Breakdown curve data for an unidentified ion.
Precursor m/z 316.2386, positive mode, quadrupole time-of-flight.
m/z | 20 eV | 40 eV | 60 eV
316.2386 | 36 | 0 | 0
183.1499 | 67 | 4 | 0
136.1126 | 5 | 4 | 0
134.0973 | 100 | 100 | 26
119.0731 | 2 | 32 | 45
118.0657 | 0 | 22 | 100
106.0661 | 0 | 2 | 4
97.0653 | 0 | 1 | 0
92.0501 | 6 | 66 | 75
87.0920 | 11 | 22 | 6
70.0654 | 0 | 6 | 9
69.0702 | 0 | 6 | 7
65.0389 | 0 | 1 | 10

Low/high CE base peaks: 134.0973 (C9H12N+) / 118.0657 (C8H8N+).
adduct: [M+H]+
formula: C19H29N3O
name: 1-cyclopentanecarbonyl-N-[1-(pyridin-3-yl)butyl]pyrrolidin-3-amine
smiles: C1(NC(CCC)c2cccnc2)CCN(C(=O)C2CCCC2)C1
